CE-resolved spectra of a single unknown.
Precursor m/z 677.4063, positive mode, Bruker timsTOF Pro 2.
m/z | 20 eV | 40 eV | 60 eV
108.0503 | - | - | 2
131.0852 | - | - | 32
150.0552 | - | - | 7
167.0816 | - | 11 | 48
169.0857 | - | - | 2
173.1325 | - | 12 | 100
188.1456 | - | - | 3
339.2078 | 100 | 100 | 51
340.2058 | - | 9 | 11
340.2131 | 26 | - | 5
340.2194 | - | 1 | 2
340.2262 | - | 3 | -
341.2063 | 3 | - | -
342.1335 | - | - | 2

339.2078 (C21H27N2O2+) is most intense at low collision energy but is overtaken by 173.1325 (C13H17+) at high collision energy.
1. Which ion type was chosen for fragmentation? [2M+H]+
2. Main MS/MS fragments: 339.2078 C21H27N2O2+; 173.1325 C13H17+; 167.0816 C8H11N2O2+; 131.0852 C10H11+
3. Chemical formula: C21H26N2O2
4. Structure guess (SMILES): CC(C)c1ccc2c(c1)C(NC(=O)CCc1ccc(=O)[nH]c1)CCC2
